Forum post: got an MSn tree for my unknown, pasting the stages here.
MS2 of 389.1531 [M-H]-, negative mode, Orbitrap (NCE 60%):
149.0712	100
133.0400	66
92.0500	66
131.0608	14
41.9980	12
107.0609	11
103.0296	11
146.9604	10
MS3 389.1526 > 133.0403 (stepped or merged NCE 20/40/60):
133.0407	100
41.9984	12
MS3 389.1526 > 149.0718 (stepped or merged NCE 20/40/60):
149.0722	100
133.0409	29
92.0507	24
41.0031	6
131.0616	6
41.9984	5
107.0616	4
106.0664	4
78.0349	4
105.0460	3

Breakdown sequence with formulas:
C21H18FN6O- -(C14H13FN4)-> C7H5N2O-
C21H18FN6O- -(C13H9FN4)-> C8H9N2O-
What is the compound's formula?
C21H19FN6O
Annotated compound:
3-{[2-(4-FLUOROPHENYL)IMIDAZO[1,2-A]PYRAZIN-3-YL]AMINO}-N-[(PYRIDIN-2-YL)METHYL]PROPANAMIDE
Structural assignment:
O=C(CCNc1c(-c2ccc(F)cc2)nc2cnccn12)NCc1ccccn1
